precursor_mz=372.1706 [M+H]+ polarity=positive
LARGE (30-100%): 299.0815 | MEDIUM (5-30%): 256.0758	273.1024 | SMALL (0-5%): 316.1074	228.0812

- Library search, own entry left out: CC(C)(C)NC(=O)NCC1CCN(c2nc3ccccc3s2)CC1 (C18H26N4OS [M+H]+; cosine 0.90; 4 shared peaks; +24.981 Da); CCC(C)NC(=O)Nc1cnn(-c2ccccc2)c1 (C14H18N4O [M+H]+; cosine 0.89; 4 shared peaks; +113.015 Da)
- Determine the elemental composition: C15H25N5O4S
- Elucidated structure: N(C(=O)NC(C)(C)C)C(=O)C(C)Sc1n[nH]c(=O)n1CC1CCCO1
- MS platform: Bruker timsTOF Pro 2
- Energy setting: 20 eV
- Collision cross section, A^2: 180.3
